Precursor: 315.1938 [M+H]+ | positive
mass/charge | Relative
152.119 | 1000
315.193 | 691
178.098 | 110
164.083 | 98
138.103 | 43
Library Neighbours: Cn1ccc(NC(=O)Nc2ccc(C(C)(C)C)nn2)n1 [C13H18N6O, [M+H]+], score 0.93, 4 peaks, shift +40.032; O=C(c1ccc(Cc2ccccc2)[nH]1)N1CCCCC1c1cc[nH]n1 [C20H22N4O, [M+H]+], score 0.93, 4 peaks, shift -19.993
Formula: C16H22N6O
Fragments: 178.098 C9H12N3O+, 164.083 C8H10N3O+, 152.119 C8H14N3+, 138.103 C7H12N3+
Smiles: CC(C)(C)c1ccc(NC(=O)NC2CCc3[nH]ncc3C2)nn1
Instrument: Bruker timsTOF Pro 2
Collision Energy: 20 eV
Ccs: 187.1
